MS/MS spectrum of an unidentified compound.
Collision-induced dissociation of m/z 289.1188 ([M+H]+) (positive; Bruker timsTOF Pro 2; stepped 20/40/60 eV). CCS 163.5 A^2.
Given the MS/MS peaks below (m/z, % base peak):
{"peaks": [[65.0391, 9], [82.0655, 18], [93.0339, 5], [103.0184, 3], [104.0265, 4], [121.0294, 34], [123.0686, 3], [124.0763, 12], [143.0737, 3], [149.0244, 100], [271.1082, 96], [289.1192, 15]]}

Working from [M+H]+: M = 289.1188 - 1.0073 = 288.1115 Da.
Tolerance 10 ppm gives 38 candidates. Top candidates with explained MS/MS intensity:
C8H16N8O2S -0.6 ppm, 99%
C15H16N2O4 +1.8 ppm, 100%
C10H17ClN6O2 +4.8 ppm, 98%
C9H17N6O3P +5.4 ppm, 100%
C8H13FN8O3 +7.1 ppm, 100%
Fragment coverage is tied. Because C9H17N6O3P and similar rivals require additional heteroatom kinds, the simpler C15H16N2O4 is chosen (+1.8 ppm; RDBE 9).
Proposed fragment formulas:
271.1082 C15H15N2O3+, loss of water (H2O)
149.0244 C8H5O3+, loss of C7H12N2O
124.0763 C7H10NO+, loss of C8H7NO3
123.0686 C7H9NO+, loss of C8H8NO3
121.0294 C7H5O2+, loss of C8H12N2O2
104.0265 C7H4O+, loss of C8H13N2O3
93.0339 C6H5O+, loss of C9H12N2O3
82.0655 C5H8N+, loss of C10H9NO4
Fragment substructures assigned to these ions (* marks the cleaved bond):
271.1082 *C(=O)c1cccc(C(=O)NCCc2c(C)noc2C)c1
149.0244 *C(=O)c1cccc(C(=O)O)c1
124.0763 *CCc1c(C)noc1C
123.0686 *CCc1c(C)noc1C
Answer: C15H16N2O4, Cc1noc(C)c1CCNC(=O)c1cccc(C(=O)O)c1
